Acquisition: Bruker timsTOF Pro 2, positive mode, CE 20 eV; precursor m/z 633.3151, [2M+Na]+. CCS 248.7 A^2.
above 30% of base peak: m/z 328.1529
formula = C17H23NO4
fragments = 328.1529 C17H23NNaO4+
